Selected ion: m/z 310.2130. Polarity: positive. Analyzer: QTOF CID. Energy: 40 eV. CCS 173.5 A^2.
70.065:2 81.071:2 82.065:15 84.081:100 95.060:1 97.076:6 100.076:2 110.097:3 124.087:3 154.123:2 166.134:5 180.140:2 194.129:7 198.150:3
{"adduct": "[M+H]+", "formula": "C16H27N3O3", "precursor_ion": "C16H28N3O3+", "fragments": "194.129 C10H16N3O+, 84.081 C5H10N+, 82.065 C5H8N+", "smiles": "CCCc1noc(CN2CCCC2C2COCCC2(C)O)n1"}
